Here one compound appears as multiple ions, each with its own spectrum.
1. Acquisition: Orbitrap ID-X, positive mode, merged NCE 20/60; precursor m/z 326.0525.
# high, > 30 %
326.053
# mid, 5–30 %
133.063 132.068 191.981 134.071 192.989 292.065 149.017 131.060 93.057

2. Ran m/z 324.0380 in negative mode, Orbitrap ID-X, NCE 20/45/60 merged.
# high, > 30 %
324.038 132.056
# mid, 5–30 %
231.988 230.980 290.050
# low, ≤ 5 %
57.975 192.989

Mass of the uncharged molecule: 325.0452 from 326.0525 as [M+H]+, 325.0453 from 324.0380 as [M-H]-.
Q: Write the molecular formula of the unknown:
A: C15H11N5S2
Q: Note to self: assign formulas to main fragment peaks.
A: from the [M+H]+ precursor, 93.057 C6H7N+
Q: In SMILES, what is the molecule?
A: Cc1ccncc1Nc1nc(-c2ccc3nsnc3c2)cs1
